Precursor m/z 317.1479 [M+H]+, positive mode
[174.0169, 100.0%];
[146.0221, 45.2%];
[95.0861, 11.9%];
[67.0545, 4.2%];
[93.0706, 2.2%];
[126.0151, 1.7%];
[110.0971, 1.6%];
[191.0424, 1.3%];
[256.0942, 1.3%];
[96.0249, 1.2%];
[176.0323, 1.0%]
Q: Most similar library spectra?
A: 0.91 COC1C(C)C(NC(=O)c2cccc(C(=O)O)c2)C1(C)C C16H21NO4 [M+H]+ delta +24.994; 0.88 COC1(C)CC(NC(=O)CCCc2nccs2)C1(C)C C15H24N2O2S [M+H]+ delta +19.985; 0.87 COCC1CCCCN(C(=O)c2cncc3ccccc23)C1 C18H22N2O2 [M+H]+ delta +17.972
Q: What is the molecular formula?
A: C15H19F3N2O2
Q: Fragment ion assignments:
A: 174.0169 C7H3F3NO+; 146.0221 C6H3F3N+; 95.0861 C7H11+
Q: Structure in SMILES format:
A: COCC1(C)CCN(C(=O)c2ccc(C(F)(F)F)nc2)CC1
Q: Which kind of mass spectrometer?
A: Bruker timsTOF Pro 2
Q: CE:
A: 40 eV
Q: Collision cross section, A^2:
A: 174.2
